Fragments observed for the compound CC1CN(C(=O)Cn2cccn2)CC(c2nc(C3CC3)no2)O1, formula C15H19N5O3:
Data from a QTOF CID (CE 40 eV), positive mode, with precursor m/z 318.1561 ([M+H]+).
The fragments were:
intense: 81.046 [C4H5N2+]. moderate: 112.076 [C6H10NO+]	100.076 [C5H10NO+]	208.109 [C10H14N3O2+]	109.077 [C6H9N2+]	109.040 [C5H5N2O+]. faint: 166.098 [C8H12N3O+]	121.077 [C7H9N2+]	148.088 [C8H10N3+]	84.082 [C5H10N+]	210.124 [C10H16N3O2+]	190.098 [C10H12N3O+]	83.061 [C4H7N2+]	95.061 [C5H7N2+]	128.072 [C6H10NO2+]	222.124 [C11H16N3O2+].
